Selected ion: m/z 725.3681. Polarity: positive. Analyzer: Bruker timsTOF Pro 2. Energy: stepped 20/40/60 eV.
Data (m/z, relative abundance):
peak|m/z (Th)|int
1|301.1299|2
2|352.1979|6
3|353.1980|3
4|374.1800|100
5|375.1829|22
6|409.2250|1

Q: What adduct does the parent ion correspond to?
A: [2M+Na]+
Q: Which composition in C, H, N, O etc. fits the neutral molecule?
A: C16H25N5O4
Q: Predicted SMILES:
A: COCCN1C(=O)CC(C(=O)NCC(=O)N(C)C)C1c1nccn1C
